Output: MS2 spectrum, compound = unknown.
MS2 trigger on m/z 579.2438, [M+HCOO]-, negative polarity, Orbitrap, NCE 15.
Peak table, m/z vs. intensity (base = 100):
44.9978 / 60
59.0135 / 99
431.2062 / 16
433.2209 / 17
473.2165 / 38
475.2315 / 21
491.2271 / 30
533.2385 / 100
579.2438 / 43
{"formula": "C28H38O10", "groups": "ester, lactone, ketone, alcohol", "smiles": "C=C1CC2C3(C)C(OC(C)=O)CC(=O)OC(C)(C)C3C(O)C(OC(C)=O)C2(C)C2C(=O)OC(C)C(=O)C12C"}
